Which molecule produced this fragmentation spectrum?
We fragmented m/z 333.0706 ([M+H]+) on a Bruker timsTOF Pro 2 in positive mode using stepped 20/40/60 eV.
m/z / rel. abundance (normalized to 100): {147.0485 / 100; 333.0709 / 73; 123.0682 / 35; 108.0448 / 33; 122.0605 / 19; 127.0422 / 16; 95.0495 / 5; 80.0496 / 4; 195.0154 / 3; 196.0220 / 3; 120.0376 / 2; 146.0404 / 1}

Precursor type [M+H]+; M(neutral) = 333.0706 - 1.0073 = 332.0633 Da.
Mass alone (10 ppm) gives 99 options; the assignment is C16H13FN2O3S, error +0.7 ppm, RDBE 11.
Fragment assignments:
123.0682 C7H9NO+, loss of C9H5FNO2S
122.0605 C7H8NO+, loss of C9H6FNO2S
108.0448 C6H6NO+, loss of C10H8FNO2S
95.0495 C6H7O+, loss of C10H7FN2O2S
80.0496 C5H6N+, loss of C11H8FNO3S
The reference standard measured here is 8-fluoro-N-(4-methoxyphenyl)quinoline-5-sulfonamide, C16H13FN2O3S, COc1ccc(NS(=O)(=O)c2ccc(F)c3ncccc23)cc1.
